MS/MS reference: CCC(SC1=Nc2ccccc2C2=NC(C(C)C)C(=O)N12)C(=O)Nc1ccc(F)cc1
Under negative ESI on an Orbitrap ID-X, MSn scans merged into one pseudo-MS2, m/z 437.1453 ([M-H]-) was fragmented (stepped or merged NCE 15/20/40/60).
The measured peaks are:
major, above 30% of base peak: 335.131	258.071 [C13H12N3OS-]	242.093	215.016 [C10H5N3OS-]	199.038	57.976 [CNS-]
moderate, 5-30%: 300.117 [C16H18N3OS-]	266.129	226.098 [C13H12N3O-]	218.075 [C11H12N3S-]	216.024 [C10H6N3OS-]	210.039 [C10H9FNOS-]	189.013 [C9H5N2OS-]	187.021	186.104 [C11H12N3-]	184.051 [C10H6N3O-]	176.029 [C8H6N3S-]	110.041 [C6H5FN-]	73.012 [C3H5S-]	41.998 [CNO-]
